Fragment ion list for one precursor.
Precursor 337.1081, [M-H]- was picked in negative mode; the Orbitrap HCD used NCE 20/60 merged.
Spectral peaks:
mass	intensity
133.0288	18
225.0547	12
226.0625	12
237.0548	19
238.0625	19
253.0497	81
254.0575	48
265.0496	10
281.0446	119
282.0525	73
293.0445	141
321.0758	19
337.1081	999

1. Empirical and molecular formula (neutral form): C20H18O5
2. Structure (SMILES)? CC(C)=CCc1c(O)cc2occ(-c3ccc(O)cc3)c(=O)c2c1O
3. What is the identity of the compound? Wighteone
